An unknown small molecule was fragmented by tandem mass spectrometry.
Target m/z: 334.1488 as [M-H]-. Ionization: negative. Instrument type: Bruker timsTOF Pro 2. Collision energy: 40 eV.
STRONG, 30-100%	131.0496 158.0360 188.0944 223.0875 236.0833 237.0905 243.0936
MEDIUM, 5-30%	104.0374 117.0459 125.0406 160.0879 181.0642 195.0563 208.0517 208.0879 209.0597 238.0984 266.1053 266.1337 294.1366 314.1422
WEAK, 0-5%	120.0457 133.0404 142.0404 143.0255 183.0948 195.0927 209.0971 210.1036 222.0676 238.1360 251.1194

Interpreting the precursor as [M-H]- gives M = 334.1488 + 1.0073, i.e. 335.1561 Da.
The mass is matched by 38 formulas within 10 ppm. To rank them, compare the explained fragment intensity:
C16H19F2N5O +0.9 ppm, 84%
C8H23F2N7O3S +2.9 ppm, 68%
C12H26N5O2PS +4.8 ppm, 58%
C14H21N7OS +9.7 ppm, 56%
Looks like C16H19F2N5O is the answer: fragments fit, +0.9 ppm, RDBE 9.
Peak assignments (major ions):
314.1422 C16H17FN5O-, loss of hydrogen fluoride (FH)
294.1366 C16H16N5O-, loss of F2H2
266.1053 C14H12N5O-, loss of C2H6F2
188.0944 C9H10N5-, loss of C7H8F2O
131.0496 C9H7O-, loss of C7H11F2N5
125.0406 C7H6FO-, loss of C9H12FN5
Putative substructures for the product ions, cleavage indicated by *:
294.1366 *C1(*)CCCC1CC(=O)Nc1cccc(-c2nnnn2CC)c1
188.0944 *Nc1cccc(-c2nnnn2CC)c1
Structure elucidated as n1nnn(CC)c1-c1cccc(NC(=O)CC2CCCC2(F)F)c1; its formula is C16H19F2N5O.
